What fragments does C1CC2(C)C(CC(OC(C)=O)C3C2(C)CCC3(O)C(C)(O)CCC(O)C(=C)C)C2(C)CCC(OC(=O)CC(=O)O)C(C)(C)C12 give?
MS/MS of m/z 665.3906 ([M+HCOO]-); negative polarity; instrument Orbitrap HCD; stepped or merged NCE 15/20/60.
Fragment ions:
• 575.3942 44% C34H55O7-
• 533.3833 24% C32H53O6-
• 491.3726 88% C30H51O5-
• 457.3305 32% C29H45O4-
• 373.2729 55% C24H37O3-
• 347.2572 47% C22H35O3-
• 331.2625 28% C22H35O2-
• 329.2462 26% C22H33O2-
• 141.0918 45% C8H13O2-
• 125.0605 31% C7H9O2-
• 97.0656 30% C6H9O-
• 59.0135 100% C2H3O2-
